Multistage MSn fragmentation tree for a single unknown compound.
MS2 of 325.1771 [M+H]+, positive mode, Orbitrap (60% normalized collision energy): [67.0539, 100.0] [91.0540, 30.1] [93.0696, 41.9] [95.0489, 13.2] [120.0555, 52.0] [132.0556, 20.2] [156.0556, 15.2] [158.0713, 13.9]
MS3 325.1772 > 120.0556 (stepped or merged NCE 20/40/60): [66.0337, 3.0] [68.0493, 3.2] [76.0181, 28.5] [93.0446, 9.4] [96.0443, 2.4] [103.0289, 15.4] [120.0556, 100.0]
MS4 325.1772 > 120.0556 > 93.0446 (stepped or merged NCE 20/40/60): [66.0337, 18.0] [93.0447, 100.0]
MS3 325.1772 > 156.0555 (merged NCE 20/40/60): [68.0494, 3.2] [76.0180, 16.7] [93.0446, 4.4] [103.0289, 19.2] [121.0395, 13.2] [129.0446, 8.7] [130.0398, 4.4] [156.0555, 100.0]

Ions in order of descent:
C17H21N6O+ -(C11H15N3O)-> C6H6N3+ -(CHN)-> C5H5N2+
C17H21N6O+ -(C8H15N3O)-> C9H6N3+
1. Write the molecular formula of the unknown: C17H20N6O
2. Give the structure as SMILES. COCc1cn(C2CC3CCC(C2)N3c2ncccc2C#N)nn1
